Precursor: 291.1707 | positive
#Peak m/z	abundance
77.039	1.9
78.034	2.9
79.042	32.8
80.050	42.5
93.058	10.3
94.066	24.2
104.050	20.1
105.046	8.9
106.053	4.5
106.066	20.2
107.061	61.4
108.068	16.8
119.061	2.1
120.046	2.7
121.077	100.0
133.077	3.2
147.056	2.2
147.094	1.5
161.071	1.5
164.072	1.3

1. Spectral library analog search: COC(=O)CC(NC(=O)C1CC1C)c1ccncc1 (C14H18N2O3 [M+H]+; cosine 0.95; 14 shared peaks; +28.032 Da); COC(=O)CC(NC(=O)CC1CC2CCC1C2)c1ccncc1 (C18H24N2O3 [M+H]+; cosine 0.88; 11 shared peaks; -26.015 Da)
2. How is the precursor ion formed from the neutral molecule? [M+H]+
3. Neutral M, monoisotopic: 290.1630
4. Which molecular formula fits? C16H22N2O3
5. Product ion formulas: 121.077 C7H9N2+; 107.061 C6H7N2+; 80.050 C5H6N+
6. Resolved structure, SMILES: C=C(C)CC(C)C(=O)NC(CC(=O)OC)c1ccncc1
7. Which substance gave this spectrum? methyl 3-(2,4-dimethylpent-4-enamido)-3-(pyridin-4-yl)propanoate
8. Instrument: Bruker timsTOF Pro 2
9. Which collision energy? 60 eV
10. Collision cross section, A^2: 173.3
